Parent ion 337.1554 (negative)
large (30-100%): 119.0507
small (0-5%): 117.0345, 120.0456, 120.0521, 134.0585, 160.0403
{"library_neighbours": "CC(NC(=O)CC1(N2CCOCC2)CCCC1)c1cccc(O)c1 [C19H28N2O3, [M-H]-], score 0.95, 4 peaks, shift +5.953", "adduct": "[M-H]-", "formula": "C20H22N2O3", "fragments": "119.0507 C8H7O-", "groups": "phenol; urea; benzene ring; pyrrolidine", "smiles": "CC(NC(=O)N1CCC2(C1)OCc1ccccc12)c1cccc(O)c1", "instrument": "Bruker timsTOF Pro 2", "collision_energy": "60 eV", "ccs": "182.6"}
